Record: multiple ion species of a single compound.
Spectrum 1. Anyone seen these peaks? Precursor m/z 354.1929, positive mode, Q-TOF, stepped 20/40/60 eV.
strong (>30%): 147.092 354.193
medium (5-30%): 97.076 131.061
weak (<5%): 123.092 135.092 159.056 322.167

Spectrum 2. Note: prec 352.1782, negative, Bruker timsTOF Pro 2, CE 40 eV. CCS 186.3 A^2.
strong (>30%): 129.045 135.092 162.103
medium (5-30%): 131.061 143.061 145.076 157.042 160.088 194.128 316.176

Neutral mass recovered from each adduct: 353.1856 from 354.1929 as [M+H]+, 353.1855 from 352.1782 as [M-H]-.
1. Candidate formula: C19H23N5O2
2. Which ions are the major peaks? from the [M+H]+ precursor, 322.167 C18H20N5O+, 159.056 C9H7N2O+, 147.092 C9H11N2+, 131.061 C8H7N2+, 97.076 C5H9N2+
3. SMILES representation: C(=O)(Cc1c[nH]c2ncccc12)N1CC(OC)CC1c1nc(C)c(C)[nH]1
